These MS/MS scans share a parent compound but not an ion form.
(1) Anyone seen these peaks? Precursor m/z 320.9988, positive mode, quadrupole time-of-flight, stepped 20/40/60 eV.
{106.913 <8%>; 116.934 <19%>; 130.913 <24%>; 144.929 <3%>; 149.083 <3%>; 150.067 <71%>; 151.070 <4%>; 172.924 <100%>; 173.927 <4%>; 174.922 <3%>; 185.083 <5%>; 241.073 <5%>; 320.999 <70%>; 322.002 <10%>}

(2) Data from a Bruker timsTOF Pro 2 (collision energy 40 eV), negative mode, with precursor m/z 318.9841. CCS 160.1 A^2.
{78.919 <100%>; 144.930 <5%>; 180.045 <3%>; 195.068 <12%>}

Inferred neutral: 319.9915 from 320.9988 as [M+H]+, 319.9914 from 318.9841 as [M-H]-
formula: C12H9BrN4O2
fragments: from the [M+H]+ precursor, 241.073 C12H9N4O2+; 185.083 C10H9N4+; 172.924 C5H2BrO2+; 149.083 C7H9N4+; 116.934 C3H2Br+
smiles: c12nccc(=NC(=O)c3ccoc3Br)c-1c[nH]n2C
